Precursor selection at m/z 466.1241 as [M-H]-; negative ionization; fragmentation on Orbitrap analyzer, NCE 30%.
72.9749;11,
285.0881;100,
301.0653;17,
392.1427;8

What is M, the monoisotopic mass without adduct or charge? 467.1315
What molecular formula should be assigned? C24H22FN3O4S
What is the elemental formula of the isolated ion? C24H21FN3O4S-
Annotate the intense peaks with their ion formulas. 301.0653 C15H13N2O3S-, 72.9749 C2HOS-
Give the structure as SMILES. N(Cc1ccc(F)cc1)C(=O)CSc1nc2c(oc3ccccc32)c(=O)n1CC1CCCO1
